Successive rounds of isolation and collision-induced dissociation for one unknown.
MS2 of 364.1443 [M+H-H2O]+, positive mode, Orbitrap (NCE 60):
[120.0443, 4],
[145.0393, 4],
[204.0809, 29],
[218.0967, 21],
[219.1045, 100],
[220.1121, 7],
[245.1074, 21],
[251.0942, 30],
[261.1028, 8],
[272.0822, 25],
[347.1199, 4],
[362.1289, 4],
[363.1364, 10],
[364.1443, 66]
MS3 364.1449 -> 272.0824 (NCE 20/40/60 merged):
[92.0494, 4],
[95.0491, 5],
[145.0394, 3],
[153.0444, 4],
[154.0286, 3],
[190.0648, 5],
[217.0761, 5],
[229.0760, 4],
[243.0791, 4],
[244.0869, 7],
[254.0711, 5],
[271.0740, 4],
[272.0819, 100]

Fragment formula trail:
C24H18N3O+ -(C7H8)-> C17H10N3O+
1. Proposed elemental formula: C24H19N3O2
2. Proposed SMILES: NC(=O)c1ccccc1NC(=O)c1cc(-c2ccc(C)cc2)nc2ccccc12
